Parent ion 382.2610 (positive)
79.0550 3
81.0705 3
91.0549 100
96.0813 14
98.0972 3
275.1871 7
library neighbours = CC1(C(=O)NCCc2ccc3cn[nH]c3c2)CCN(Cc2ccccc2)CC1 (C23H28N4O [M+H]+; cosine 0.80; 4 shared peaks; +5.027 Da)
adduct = [M+H]+
candidate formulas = C22H31N5O (+2.3 ppm), C21H36ClN3O (-2.5 ppm), C16H36FN5O2S (-9.6 ppm); 24 CHNOPSFCl formulas within 10 ppm
formula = C22H31N5O
diagnostic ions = 91.0549 = benzyl/tropylium
smiles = CC1(C(=O)N2CCC(Cn3cncn3)CC2)CCN(Cc2ccccc2)CC1
instrument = Bruker timsTOF Pro 2
collision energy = 60 eV
ccs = 191.7
